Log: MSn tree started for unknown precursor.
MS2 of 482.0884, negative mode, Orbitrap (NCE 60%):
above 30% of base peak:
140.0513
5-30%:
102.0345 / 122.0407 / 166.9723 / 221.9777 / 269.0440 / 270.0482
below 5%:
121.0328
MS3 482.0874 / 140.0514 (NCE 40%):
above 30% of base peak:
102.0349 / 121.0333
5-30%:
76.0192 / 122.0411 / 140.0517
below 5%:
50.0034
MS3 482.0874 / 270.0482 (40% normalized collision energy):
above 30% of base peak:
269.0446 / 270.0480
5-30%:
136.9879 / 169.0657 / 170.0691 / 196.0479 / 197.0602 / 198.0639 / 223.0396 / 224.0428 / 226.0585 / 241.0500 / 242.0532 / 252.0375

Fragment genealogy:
C22H23Cl2FN3O2S-, minus C15H16Cl2N2OS gives C7H7FNO-
Question: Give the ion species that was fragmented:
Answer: [M+Cl]-
Question: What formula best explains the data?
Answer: C22H23ClFN3O2S
Question: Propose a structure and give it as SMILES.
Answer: CC(C)(C)c1nc(-c2cccc(Cl)c2)c(CNC(=O)Nc2ccc(CO)c(F)c2)s1
